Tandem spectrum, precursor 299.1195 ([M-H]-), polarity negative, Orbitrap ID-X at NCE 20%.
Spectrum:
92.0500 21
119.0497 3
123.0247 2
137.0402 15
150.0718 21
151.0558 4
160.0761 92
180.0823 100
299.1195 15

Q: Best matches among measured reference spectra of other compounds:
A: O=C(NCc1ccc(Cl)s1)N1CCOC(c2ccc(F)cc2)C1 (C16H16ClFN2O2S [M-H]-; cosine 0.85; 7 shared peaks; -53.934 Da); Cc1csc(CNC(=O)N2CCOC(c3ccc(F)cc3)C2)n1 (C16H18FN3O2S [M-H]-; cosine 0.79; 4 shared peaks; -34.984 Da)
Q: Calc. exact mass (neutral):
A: 300.1274
Q: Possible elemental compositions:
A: C14H21ClF4 (0.0 ppm), C7H15F3N8O2 (-0.8 ppm), C20H16N2O (+1.7 ppm), C17H17FN2O2 (-2.1 ppm), C8H19F2N6O2P (-2.5 ppm); 19 CHNOPSFCl formulas within 5 ppm
Q: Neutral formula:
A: C17H17FN2O2
Q: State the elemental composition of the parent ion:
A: C17H16FN2O2-
Q: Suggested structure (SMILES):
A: O=C(Nc1ccccc1)N1CCOC(c2ccc(F)cc2)C1
